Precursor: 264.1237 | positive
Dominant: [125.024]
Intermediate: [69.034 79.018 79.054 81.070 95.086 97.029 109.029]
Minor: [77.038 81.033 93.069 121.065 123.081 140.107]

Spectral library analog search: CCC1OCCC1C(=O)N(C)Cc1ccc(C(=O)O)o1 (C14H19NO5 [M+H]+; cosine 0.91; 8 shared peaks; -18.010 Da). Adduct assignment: [M+H]+. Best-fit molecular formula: C14H17NO4. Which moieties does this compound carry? carboxylic acid, amide, furan. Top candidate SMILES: O=C(CC1CC=CCC1)NCc1ccc(C(=O)O)o1. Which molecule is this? 5-{[2-(cyclohex-3-en-1-yl)acetamido]methyl}furan-2-carboxylic acid. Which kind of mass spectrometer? Bruker timsTOF Pro 2. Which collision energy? 40 eV. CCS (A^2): 157.9.
